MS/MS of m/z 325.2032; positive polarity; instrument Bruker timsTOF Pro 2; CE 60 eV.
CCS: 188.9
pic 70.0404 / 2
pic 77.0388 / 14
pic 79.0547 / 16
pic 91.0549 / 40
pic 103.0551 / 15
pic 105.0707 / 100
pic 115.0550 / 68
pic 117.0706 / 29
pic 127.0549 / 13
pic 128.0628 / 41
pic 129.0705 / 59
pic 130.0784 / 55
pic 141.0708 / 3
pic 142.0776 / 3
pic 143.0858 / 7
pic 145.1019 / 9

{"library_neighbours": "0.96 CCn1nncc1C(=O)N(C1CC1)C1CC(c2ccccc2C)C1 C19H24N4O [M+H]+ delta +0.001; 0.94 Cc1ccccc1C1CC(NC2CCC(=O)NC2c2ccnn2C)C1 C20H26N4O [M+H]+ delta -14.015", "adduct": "[M+H]+", "candidate_formulas": "C19H24N4O (+2.8 ppm), C18H29ClN2O (-2.8 ppm), C18H28O5 (+6.9 ppm), C12H21FN10 (+7.6 ppm); 23 CHNOPSFCl formulas within 10 ppm", "formula": "C19H24N4O", "precursor_ion": "C19H25N4O+", "fragments": "130.0784 C10H10+, 129.0705 C10H9+, 128.0628 C10H8+, 115.0550 C9H7+, 105.0707 C8H9+", "name": "N-cyclopropyl-N-[3-(2-methylphenyl)cyclobutyl]-2-(1H-1,2,4-triazol-1-yl)propanamide", "smiles": "Cc1ccccc1C1CC(N(C(=O)C(C)n2cncn2)C2CC2)C1"}
